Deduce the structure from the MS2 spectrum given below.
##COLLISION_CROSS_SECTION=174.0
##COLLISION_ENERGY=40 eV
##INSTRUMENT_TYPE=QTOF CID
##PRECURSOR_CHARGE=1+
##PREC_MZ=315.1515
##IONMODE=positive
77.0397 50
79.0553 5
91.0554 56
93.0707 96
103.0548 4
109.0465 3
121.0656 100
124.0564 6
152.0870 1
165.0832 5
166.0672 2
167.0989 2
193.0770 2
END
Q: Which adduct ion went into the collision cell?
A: [M+H]+
Q: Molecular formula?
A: C18H19FN2O2
Q: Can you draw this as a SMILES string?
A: O=C1NCCN(Cc2ccc(CO)cc2)C1c1ccccc1F
